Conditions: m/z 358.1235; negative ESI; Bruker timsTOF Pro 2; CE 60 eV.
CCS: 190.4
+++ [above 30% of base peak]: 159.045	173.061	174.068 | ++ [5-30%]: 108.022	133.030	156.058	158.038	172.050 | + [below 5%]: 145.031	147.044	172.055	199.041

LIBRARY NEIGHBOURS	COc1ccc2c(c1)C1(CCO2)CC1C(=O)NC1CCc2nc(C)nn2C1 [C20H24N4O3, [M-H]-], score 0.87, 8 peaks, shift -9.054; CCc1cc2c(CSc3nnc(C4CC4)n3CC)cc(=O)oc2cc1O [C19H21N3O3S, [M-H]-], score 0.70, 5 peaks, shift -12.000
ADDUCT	[M-H]-
FORMULA	C18H21N3O3S
FRAGMENTS	199.041 C12H7O3-, 173.061 C11H9O2-, 159.045 C10H7O2-, 158.038 C5H8N3OS-, 156.058 C6H10N3S-, 147.044 C9H7O2-, 145.031 C9H5O2-, 133.030 C8H5O2-
SMILES	COc1ccc2c(c1)C1(CCO2)CC1C(=O)NC(C)c1nnc(C)s1
